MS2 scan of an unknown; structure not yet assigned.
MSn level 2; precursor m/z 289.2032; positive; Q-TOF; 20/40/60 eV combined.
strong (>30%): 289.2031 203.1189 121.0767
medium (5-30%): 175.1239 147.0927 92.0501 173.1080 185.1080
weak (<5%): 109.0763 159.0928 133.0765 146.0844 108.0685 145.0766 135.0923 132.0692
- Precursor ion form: [M+H]+
- Exact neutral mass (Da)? 288.1950
- Precursor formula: C16H25N4O+
- Assign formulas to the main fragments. 203.1189 C12H15N2O+, 175.1239 C11H15N2+, 121.0767 C7H9N2+
- m/z 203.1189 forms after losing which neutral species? C4H10N2
- Identify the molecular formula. C16H24N4O
- Substructure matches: amide, primary amine, aniline nitrogen, pyridine, piperidine, pyrrolidine
- Enter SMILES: C1(C(=O)N2CCC(N)C2)CCN(c2ccc(C)cn2)CC1
- Chemical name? (3R)-1-[1-(5-methylpyridin-2-yl)piperidine-4-carbonyl]pyrrolidin-3-amine
